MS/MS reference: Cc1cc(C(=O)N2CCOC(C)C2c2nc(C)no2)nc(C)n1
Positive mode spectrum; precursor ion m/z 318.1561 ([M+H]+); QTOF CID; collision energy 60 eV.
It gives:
minor (below 5%): m/z 174.103
moderate (5-30%): m/z 68.050; 80.050; 81.058; 83.024; 84.045; 93.045; 99.068; 100.076; 121.076; 123.092; 134.072; 135.093; 148.088; 162.104; 163.099
major (above 30% of base peak): m/z 107.061; 108.069; 109.076; 150.067
CCS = 173.3
